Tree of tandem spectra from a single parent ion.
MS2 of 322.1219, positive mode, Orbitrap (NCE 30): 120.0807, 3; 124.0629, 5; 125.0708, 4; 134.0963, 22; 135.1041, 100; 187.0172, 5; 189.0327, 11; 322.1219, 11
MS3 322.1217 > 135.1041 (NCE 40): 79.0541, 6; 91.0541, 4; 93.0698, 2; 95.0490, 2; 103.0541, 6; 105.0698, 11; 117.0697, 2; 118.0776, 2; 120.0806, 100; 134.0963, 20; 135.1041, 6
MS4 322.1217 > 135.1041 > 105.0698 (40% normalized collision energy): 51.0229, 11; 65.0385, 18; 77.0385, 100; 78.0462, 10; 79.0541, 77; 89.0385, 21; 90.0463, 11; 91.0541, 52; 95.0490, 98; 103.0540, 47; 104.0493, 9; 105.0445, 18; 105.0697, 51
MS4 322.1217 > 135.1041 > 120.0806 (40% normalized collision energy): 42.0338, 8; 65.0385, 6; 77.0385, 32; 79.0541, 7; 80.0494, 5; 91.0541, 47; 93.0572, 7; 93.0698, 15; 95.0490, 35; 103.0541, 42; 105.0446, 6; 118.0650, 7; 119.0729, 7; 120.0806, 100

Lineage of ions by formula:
C15H20N3O3S+ -(C6H7N2O3S)-> C9H13N+ -(CH4N)-> C8H9+
C15H20N3O3S+ -(C6H7N2O3S)-> C9H13N+ -(CH3)-> C8H10N+
1. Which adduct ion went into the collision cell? [M+H]+
2. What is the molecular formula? C15H19N3O3S
3. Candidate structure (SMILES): c1(C)c(C)cccc1N(C)S(=O)(=O)c1cnn2c1OCCC2
